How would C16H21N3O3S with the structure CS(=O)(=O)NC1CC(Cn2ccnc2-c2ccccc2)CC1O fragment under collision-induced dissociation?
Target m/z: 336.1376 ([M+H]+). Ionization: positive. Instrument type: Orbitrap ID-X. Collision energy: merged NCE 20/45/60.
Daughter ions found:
m/z 67.0541 8 C5H7+ / 79.0541 11 C6H7+ / 94.0651 11 C6H8N+ / 95.0490 3 C6H7O+ / 96.0807 7 C6H10N+ / 97.0648 7 C6H9O+ / 104.0492 3 C7H6N+ / 108.0115 5 C2H6NO2S+ / 145.0761 100 C9H9N2+ / 185.1077 3 C12H13N2+ / 336.1375 65 C16H22N3O3S+
